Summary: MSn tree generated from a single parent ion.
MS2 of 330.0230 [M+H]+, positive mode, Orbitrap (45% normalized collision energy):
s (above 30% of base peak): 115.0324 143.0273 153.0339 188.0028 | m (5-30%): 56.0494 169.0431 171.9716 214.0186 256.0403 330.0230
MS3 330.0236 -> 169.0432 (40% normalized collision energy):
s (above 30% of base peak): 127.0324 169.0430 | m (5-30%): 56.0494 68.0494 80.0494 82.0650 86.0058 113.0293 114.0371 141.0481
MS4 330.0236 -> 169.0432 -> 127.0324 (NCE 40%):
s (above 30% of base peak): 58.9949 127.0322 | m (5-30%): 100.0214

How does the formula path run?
C13H14Cl2N3OS+ -(C6H5Cl2N)-> C7H9N2OS+ -(C2H2O)-> C5H7N2S+
1. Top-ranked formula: C13H13Cl2N3OS
2. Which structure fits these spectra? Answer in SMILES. N1(c2ccc(Cl)c(Cl)c2)CCN(C2=NC(=O)CS2)CC1
3. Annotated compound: 2-[4-(3,4-dichlorophenyl)-1-piperazinyl]-1,3-thiazol-4(5H)-one
